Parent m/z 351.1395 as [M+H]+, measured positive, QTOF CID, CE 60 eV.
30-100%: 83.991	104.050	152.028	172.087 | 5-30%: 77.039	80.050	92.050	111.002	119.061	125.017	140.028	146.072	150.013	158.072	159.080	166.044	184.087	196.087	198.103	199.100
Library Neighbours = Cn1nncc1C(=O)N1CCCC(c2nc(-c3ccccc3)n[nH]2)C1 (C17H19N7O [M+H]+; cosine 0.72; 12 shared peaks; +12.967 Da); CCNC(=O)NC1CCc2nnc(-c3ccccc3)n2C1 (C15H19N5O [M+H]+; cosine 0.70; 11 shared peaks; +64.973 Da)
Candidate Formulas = C13H21F2N4O3P (+0.8 ppm), C15H27O5PS (+1.5 ppm), C20H21F3S (+1.8 ppm), C18H18N6S (+2.5 ppm), C17H19F5O2 (+4.9 ppm); 80 CHNOPSFCl formulas within 10 ppm
Formula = C18H18N6S
Precursor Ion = C18H19N6S+
Fragments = 198.103 C12H12N3+; 172.087 C10H10N3+; 159.080 C9H9N3+; 152.028 C6H6N3S+; 119.061 C7H7N2+
Smiles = Cc1nsc(N2CCCC(c3n[nH]c(-c4ccccc4)n3)C2)c1C#N
